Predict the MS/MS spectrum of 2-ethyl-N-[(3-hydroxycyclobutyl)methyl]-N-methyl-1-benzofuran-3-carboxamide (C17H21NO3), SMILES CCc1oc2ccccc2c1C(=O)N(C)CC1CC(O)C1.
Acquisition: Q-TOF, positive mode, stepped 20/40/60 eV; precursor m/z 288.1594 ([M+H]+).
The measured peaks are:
BEGIN PEAKS
91.055/4 "C7H7+"
102.047/4 "C8H6+"
115.055/7 "C9H7+"
117.071/6 "C9H9+"
127.055/2 "C10H7+"
130.042/5 "C9H6O+"
145.066/2 "C10H9O+"
158.037/4 "C10H6O2+"
173.060/100 "C11H9O2+"
270.149/11 "C17H20NO2+"
288.160/9 "C17H22NO3+"
END PEAKS
